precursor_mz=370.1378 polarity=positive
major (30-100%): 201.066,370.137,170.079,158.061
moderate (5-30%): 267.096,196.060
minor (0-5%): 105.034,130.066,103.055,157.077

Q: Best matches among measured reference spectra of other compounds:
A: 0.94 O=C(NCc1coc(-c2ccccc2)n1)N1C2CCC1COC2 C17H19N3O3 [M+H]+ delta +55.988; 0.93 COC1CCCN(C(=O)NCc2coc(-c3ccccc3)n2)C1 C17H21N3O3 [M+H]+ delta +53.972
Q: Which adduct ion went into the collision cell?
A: [M+H]+
Q: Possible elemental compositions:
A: C17H18F3N3O3 (+1.3 ppm), C11H20FN5O8 (+2.5 ppm), C8H23F3N7O2PS (-5.0 ppm); 94 CHNOPSFCl formulas within 10 ppm
Q: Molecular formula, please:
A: C17H18F3N3O3
Q: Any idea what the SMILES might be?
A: O=C(NCc1coc(-c2ccccc2)n1)N1CC(CO)C(C(F)(F)F)C1
Q: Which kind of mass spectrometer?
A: Bruker timsTOF Pro 2
Q: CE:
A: 20 eV
Q: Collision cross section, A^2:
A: 183.8
